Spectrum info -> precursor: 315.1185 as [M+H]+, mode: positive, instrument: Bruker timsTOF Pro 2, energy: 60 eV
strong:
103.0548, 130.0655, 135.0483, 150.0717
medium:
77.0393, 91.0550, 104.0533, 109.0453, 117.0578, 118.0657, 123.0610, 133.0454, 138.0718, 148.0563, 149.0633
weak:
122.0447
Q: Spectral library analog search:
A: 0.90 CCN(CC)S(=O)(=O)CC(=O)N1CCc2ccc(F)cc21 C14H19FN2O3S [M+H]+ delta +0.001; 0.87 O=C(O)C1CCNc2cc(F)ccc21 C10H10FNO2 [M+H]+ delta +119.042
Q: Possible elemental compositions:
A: C9H15ClN10O (-2.1 ppm), C14H19FN2O3S (+3.8 ppm), C11H23FN2O3S2 (-7.0 ppm), C16H20ClFO3 (+8.7 ppm), C11H21ClF2N4S (-10.0 ppm); 53 CHNOPSFCl formulas within 10 ppm
Q: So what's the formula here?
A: C14H19FN2O3S
Q: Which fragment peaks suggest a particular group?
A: 109.0453 = fluorobenzyl
Q: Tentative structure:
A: CCN(CC)S(=O)(=O)CC(=O)N1CCc2cccc(F)c21
Q: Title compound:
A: N,N-diethyl-2-(7-fluoro-2,3-dihydro-1H-indol-1-yl)-2-oxoethane-1-sulfonamide
